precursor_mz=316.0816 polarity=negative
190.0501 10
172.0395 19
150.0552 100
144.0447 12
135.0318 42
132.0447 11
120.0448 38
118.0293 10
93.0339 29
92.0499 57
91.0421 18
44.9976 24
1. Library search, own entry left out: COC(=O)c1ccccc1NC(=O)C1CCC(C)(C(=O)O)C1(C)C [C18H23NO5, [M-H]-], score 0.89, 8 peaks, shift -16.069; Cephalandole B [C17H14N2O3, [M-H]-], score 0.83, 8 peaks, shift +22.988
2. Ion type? [M-H]-
3. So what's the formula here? C16H15NO6
4. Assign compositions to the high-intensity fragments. 150.0552 C8H8NO2-; 135.0318 C7H5NO2-; 92.0499 C6H6N-
5. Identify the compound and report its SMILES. COC(=O)c1ccccc1NC(=O)C1C2C=CC(O2)C1C(=O)O
6. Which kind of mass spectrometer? Orbitrap ID-X
7. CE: NCE 60
